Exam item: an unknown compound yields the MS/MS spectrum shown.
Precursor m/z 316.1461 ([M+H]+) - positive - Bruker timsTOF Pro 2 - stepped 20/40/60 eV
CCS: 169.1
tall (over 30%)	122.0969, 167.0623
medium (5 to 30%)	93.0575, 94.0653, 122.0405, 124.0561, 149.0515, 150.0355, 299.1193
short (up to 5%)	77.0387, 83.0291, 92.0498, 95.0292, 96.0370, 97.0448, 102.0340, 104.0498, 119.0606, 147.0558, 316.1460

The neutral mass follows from [M+H]+ as 316.1461 - 1.0073 = 315.1388 Da.
At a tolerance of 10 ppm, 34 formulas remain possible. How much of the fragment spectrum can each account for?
C17H18FN3O2 +1.6 ppm, 100%
C14H19F2N3O3 -2.0 ppm, 94%
C12H19ClFN7 +4.4 ppm, 95%
C10H15F2N9O +6.5 ppm, 94%
C14H22FN3O2S -9.1 ppm, 94%
Fragment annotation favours C17H18FN3O2, with a +1.6 ppm error and RDBE of 10.
Fragments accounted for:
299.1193 C17H16FN2O2+, loss of ammonia (H3N)
167.0623 C8H8FN2O+, loss of C9H11NO
122.0969 C8H12N+, loss of C9H7FN2O2
94.0653 C6H8N+, loss of C11H11FN2O2
93.0575 C6H7N+, loss of C11H12FN2O2
Matched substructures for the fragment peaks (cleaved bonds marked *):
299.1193 *C(=O)c1cc(NCC(=O)N(CC)c2ccccc2)ccc1F
167.0623 *CNc1ccc(F)c(C(N)=O)c1
122.0969 *N(CC)c1ccccc1
94.0653 *N(*)c1ccccc1
Verdict: CCN(C(=O)CNc1ccc(F)c(C(N)=O)c1)c1ccccc1 (formula C17H18FN3O2).
